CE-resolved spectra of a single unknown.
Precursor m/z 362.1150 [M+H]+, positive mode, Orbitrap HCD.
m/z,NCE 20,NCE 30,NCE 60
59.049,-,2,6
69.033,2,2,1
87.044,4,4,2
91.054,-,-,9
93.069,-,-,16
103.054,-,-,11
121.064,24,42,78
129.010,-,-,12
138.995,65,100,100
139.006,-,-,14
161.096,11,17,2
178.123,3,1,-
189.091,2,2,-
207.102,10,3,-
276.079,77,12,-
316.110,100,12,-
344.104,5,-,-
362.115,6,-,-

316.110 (C18H19ClNO2+) rules the low-energy spectrum, and 138.995 (C7H4ClO+) rules the high-energy one.
Peak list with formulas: 316.110 C18H19ClNO2+, 276.079 C15H15ClNO2+, 207.102 C12H15O3+, 161.096 C11H13O+, 138.995 C7H4ClO+, 121.064 C8H9O+, 103.054 C8H7+, 93.069 C7H9+. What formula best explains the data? C19H20ClNO4. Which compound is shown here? bezafibrate. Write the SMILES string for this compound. C(C)(C)(Oc1ccc(CCNC(=O)c2ccc(Cl)cc2)cc1)C(=O)O.
